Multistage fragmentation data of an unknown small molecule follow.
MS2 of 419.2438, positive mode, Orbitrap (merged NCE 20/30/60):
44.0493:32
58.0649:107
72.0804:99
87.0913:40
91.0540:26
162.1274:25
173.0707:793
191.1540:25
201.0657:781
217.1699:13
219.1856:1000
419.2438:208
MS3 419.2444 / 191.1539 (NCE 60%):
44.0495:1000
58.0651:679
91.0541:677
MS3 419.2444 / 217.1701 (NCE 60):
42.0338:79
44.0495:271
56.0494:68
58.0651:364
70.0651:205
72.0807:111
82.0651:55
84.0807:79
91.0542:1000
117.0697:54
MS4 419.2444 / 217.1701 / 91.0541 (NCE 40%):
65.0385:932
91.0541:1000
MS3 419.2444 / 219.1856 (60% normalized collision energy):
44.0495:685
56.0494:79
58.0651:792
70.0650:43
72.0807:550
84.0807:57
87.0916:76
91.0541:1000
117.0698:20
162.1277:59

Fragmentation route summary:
C25H31N4O2+, minus C13H12N2O2 gives C12H19N2+
C25H31N4O2+, minus C11H10N2O2 gives C14H21N2+, minus C7H14N2 gives C7H7+
C25H31N4O2+, minus C11H8N2O2 gives C14H23N2+
adduct: [M+H]+
formula: C25H30N4O2
smiles: O=C(CCc1nc2ccccc2c(=O)[nH]1)N1CCCN(CCCc2ccccc2)CC1
